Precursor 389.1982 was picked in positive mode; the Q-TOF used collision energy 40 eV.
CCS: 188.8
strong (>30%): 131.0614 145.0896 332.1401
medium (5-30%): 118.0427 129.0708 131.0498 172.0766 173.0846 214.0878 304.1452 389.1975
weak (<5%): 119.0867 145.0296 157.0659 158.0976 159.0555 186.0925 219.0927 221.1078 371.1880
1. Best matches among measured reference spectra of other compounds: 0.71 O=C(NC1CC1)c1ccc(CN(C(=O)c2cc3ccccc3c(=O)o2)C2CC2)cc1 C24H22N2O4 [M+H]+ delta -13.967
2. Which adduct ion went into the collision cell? [M+H]+
3. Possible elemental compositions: C23H24N4O2 (+2.6 ppm), C16H34Cl2N2O4 (+3.5 ppm), C10H26F2N10O2S (-5.1 ppm), C18H24F4N4O (+5.9 ppm), C17H29FN4O3S (-9.1 ppm); 89 CHNOPSFCl formulas within 10 ppm
4. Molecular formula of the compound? C23H24N4O2
5. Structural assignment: O=C(NC1CC1)c1ccc(CN(C(=O)Cn2cnc3ccccc32)C2CC2)cc1
6. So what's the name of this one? 4-{[2-(1H-1,3-benzodiazol-1-yl)-N-cyclopropylacetamido]methyl}-N-cyclopropylbenzamide
